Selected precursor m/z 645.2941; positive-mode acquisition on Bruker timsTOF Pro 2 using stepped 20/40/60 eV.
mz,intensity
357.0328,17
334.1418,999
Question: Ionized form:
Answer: [2M+Na]+
Question: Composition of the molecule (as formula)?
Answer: C19H21NO3
